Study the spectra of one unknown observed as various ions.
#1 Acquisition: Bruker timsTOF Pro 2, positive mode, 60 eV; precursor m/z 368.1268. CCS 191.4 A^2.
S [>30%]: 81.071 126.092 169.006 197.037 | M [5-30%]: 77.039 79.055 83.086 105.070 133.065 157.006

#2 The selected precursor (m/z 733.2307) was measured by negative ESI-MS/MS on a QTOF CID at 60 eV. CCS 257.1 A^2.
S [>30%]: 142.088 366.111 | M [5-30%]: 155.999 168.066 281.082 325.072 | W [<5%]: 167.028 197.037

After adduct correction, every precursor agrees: 367.1195 from 368.1268 as [M+H]+, 367.1190 from 733.2307 as [2M-H]-.
Proposed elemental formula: C18H22ClNO5
Peak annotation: from the [2M-H]- precursor, 366.111 C18H21ClNO5-, 168.066 C8H10NO3-, 142.088 C7H12NO2-
Substance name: 4-[2-(9-chloro-3,4-dihydro-2H-1,5-benzodioxepin-7-yl)acetamido]cyclohexane-1-carboxylic acid
Identify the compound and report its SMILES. O=C(Cc1cc(Cl)c2c(c1)OCCCO2)NC1CCC(C(=O)O)CC1
